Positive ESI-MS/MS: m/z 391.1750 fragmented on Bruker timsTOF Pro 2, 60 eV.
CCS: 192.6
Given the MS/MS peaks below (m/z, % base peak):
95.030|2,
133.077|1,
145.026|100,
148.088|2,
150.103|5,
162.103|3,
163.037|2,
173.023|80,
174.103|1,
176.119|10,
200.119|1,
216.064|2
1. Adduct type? [M+H]+
2. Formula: C20H21F3N4O
3. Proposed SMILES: O=C(c1ccc(C(F)(F)F)cc1)N1CCN(c2ncc3c(n2)CCCC3)CC1
